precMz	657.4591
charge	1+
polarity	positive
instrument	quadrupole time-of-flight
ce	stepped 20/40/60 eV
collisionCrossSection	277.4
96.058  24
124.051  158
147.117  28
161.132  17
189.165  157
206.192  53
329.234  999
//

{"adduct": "[2M+H]+", "neutral_mass": "328.2263", "formula": "C19H28N4O", "fragments": "329.234 C19H29N4O+; 206.192 C14H24N+; 189.165 C14H21+; 124.051 C5H6N3O+", "rdbe": "8", "smiles": "CC(C)(C)c1ccc(C(C)(C)CNC(=O)CCc2nnc[nH]2)cc1", "name": "N-[2-(4-tert-butylphenyl)-2-methylpropyl]-3-(4H-1,2,4-triazol-3-yl)propanamide"}
